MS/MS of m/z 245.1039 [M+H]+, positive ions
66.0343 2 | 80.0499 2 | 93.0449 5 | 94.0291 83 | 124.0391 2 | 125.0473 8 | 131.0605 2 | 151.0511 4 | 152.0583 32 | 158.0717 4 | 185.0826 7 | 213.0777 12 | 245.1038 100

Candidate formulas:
C6H18Cl2N6 (-1.5 ppm), C12H12N4O2 (+2.4 ppm), C6H14F2N4O4 (-6.9 ppm), C9H18F2O3S (+8.8 ppm); 16 CHNOPSFCl formulas within 10 ppm
What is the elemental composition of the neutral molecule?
C12H12N4O2
Determine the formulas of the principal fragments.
213.0777 C11H9N4O+; 185.0826 C10H9N4+; 152.0583 C7H8N2O2+; 94.0291 C5H4NO+; 93.0449 C5H5N2+
Please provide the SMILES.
COC(=O)c1cncc(NCc2cncnc2)c1
Identify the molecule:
methyl 5-{[(pyrimidin-5-yl)methyl]amino}pyridine-3-carboxylate
Which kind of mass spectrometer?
Bruker timsTOF Pro 2
Energy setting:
stepped 20/40/60 eV
CCS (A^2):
160.3
